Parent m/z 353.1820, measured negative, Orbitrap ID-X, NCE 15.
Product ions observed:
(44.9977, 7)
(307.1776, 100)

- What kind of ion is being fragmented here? [M+HCOO]-
- Candidate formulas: C9H25N8O2P (0.0 ppm), C10H25ClN8O (-0.6 ppm), C15H27ClF2N2 (+2.3 ppm), C13H26F2N4S (-2.7 ppm), C15H24N4O3 (-3.4 ppm); 8 CHNOPSFCl formulas within 5 ppm
- Empirical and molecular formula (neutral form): C15H24N4O3
- Which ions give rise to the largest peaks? 307.1776 C15H23N4O3-
- SMILES: CCNC(=O)N1CCCCC1c1nnc(C2CCOCC2)o1
